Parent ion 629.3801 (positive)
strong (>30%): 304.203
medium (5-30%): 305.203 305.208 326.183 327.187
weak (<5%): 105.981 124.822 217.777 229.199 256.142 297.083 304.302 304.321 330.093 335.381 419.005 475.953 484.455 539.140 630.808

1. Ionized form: [2M+Na]+
2. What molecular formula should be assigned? C17H25N3O2
3. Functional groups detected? lactam
4. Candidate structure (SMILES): C1CC(CCc2nc(C3CC(=O)N(CC4CCC4)C3)no2)C1
5. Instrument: Bruker timsTOF Pro 2
6. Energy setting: 20 eV
7. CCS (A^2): 252.5
